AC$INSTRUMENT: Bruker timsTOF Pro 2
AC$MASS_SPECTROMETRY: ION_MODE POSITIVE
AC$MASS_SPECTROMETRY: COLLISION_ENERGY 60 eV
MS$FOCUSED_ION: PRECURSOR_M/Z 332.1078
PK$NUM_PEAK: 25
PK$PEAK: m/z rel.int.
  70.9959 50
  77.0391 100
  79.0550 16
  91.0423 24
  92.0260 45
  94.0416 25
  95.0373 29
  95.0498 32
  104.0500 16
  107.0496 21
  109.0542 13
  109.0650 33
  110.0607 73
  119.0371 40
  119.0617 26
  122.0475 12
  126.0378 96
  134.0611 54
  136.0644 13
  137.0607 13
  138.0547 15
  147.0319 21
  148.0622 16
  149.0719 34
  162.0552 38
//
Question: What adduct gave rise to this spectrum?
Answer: [M+H]+
Question: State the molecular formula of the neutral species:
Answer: C16H17N3O3S
Question: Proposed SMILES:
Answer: CCc1nc(Cc2nc(COc3ccc(OC)cc3)no2)cs1
